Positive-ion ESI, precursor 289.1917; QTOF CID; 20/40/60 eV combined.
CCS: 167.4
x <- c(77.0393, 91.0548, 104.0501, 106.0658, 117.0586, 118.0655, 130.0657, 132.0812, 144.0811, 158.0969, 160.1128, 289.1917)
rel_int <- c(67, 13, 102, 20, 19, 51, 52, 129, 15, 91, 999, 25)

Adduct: [M+H]+
Formula: C17H24N2O2
Smiles: C1CC(N(C)CC2(C(=O)O)CC2)CN(c2ccccc2)C1
